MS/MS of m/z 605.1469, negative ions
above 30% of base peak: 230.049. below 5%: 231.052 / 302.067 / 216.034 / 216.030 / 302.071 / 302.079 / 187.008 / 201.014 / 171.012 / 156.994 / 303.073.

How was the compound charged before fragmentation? [2M-H]-. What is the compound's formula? C12H17NO6S. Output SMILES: COc1cccc(S(=O)(=O)N(C)CCC(=O)O)c1OC. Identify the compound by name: 3-(N-methyl-2,3-dimethoxybenzenesulfonamido)propanoic acid. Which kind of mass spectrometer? Bruker timsTOF Pro 2. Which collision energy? 40 eV. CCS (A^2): 222.9.
